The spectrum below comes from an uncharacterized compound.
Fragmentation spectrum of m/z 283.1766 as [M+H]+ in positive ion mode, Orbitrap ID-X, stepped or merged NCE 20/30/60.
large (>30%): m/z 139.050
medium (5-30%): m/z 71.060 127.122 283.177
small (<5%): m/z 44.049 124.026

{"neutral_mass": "282.1692", "precursor_ion": "C13H23N4O3+", "fragments": "139.050 C6H7N2O2+; 127.122 C7H15N2+; 71.060 C3H7N2+", "formula": "C13H22N4O3", "rdbe": "5", "groups": "amide; alcohol; methoxy; tertiary amine; piperazine; pyrazole", "smiles": "COc1nn(C)cc1C(=O)N1CCN(CC(C)O)CC1"}
